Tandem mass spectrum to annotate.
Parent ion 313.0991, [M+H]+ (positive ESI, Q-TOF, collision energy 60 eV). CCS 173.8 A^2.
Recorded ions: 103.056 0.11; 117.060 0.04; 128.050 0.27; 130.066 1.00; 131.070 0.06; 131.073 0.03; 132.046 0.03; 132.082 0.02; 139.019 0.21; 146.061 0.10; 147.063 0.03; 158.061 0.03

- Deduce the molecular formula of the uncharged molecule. C17H13FN2O3
- Structure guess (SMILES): O=C(NCc1cc(=O)[nH]c2ccccc12)c1c(O)cccc1F
